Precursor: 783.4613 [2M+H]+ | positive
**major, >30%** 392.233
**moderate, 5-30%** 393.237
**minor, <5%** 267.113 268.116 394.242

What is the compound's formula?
C24H29N3O2
Can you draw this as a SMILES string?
O=C(NCCc1ccccc1)c1ccc(NC(=O)N2CCC(C3CCC3)C2)cc1
Identify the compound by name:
3-cyclobutyl-N-{4-[(2-phenylethyl)carbamoyl]phenyl}pyrrolidine-1-carboxamide
MS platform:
Bruker timsTOF Pro 2
CE:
40 eV
Collision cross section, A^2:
292.6
